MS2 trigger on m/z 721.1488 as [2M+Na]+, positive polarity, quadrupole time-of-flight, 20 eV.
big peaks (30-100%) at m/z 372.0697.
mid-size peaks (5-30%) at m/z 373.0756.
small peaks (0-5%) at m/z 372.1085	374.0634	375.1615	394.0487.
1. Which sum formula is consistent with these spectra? C14H17F2NO5S
2. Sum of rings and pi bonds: 6
